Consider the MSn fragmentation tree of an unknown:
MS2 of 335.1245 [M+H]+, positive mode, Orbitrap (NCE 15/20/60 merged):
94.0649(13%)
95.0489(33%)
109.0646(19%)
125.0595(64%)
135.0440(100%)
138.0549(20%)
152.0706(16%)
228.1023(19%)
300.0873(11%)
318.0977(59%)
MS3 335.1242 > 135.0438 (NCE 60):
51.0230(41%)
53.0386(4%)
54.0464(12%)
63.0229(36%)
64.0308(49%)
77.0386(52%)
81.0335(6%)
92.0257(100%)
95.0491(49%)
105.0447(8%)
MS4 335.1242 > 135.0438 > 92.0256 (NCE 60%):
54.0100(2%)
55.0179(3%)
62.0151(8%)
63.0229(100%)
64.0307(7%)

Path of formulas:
C16H19N2O6+ -(C8H12N2O4)-> C8H7O2+ -(C2H3O)-> C6H4O+
formula	C16H18N2O6
class	Carboxylic acids and derivatives / Amino acids, peptides, and analogues
smiles	COc1cccc(C(=O)NC2CC(N)(C(=O)O)C3C(C(=O)O)C23)c1
